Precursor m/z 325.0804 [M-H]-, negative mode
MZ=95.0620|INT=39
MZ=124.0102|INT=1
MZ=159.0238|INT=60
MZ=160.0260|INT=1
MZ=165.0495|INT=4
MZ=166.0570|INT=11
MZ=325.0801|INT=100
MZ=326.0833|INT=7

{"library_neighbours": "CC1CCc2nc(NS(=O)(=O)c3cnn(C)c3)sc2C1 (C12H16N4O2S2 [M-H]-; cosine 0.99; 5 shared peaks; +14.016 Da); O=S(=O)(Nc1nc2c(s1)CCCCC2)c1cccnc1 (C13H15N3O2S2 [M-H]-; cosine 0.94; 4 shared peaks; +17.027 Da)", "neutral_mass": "326.0871", "candidate_formulas": "C11H19ClN2O7 (-1.2 ppm), C13H18N4O2S2 (+1.7 ppm), C11H20FN2O4PS (+3.5 ppm), C9H15F5N2O5 (-7.5 ppm), C13H10F4N6 (-8.1 ppm); 80 CHNOPSFCl formulas within 10 ppm", "formula": "C13H18N4O2S2", "fragments": "166.0570 C8H10N2S-; 165.0495 C8H9N2S-; 95.0620 C5H7N2-", "smiles": "CCn1cc(S(=O)(=O)Nc2nc3c(s2)CC(C)CC3)cn1", "instrument": "Bruker timsTOF Pro 2", "collision_energy": "stepped 20/40/60 eV", "ccs": "178.8"}
